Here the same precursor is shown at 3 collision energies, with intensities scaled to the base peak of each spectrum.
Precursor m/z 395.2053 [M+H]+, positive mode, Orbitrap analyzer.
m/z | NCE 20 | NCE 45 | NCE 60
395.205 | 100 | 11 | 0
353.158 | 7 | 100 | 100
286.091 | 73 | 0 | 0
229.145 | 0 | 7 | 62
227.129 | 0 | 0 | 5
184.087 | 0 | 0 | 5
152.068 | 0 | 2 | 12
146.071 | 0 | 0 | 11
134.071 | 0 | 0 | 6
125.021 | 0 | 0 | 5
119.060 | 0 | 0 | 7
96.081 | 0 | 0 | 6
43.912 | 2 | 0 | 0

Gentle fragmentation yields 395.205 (C20H26F3N4O+) as the main ion, while stronger fragmentation makes 353.158 (C17H20F3N4O+) the main ion.
FRAGMENTS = 353.158 C17H20F3N4O+, 229.145 C13H17N4+, 152.068 C6H9F3N+, 146.071 C8H8N3+
FORMULA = C20H25F3N4O
SMILES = CC(C)n1c(N2CC3CN(C(=O)CCC(F)(F)F)CC3C2)nc2ccccc21
